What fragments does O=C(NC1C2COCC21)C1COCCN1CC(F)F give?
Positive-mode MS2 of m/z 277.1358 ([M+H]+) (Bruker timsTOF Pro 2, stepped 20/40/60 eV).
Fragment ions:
>30%:
150.073 [C6H10F2NO+]
5-30%:
94.047 [C3H6F2N+] / 120.063 [C5H8F2N+] / 122.078 [C5H10F2N+] / 277.137 [C12H19F2N2O3+]
<5%:
74.040 [C3H5FN+] / 92.031 [C3H4F2N+]
